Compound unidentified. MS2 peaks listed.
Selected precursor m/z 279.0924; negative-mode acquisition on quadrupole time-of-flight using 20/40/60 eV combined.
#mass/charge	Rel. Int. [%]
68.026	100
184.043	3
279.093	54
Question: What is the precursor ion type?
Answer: [M-H]-
Question: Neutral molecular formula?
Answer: C12H16N4O2S
Question: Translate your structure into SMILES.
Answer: Cc1ccc(S(=O)(=O)NCCn2cncn2)cc1C
